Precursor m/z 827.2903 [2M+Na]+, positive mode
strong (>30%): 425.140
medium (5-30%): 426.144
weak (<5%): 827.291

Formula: C20H20F2N4O3
Precursor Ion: C40H40F4N8NaO6+
Instrument: Bruker timsTOF Pro 2
Collision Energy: 20 eV
Ccs: 290.7
